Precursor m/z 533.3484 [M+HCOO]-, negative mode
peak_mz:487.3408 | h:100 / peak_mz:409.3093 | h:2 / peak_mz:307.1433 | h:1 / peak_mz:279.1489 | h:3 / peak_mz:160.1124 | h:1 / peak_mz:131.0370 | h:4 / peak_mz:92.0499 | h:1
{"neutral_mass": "488.3502", "formula": "C30H48O5", "fragments": "487.3408 C30H47O5-", "np_class": "Terpenoids > Triterpenoids", "smiles": "CC1CCC2(C(=O)O)CCC3(C)C(=CCC4C5(C)CC(O)C(O)C(C)(CO)C5CCC43C)C2C1C", "name": "Asiatic acid", "reported_from": "Centella asiatica, Shorea robusta, among others", "instrument": "Orbitrap ID-X", "collision_energy": "NCE 60"}
